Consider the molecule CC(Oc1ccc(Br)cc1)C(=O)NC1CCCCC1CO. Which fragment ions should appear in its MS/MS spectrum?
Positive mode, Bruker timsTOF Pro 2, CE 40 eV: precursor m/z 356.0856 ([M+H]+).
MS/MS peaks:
{198.9760, 100} <C8H8BrO+>
{95.0862, 25} <C7H11+>
{170.9814, 25} <C7H8Br+>
{120.0580, 19} <C8H8O+>
{112.1142, 16} <C7H14N+>
{167.1310, 10} <C10H17NO+>
{91.0552, 8} <C7H7+>
{166.1224, 7} <C10H16NO+>
{92.0621, 5} <C7H8+>
{154.9509, 4} <C6H4Br+>
{93.0721, 3} <C7H9+>
{96.0809, 3} <C6H10N+>
{110.0968, 3} <C7H12N+>
CCS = 179.2
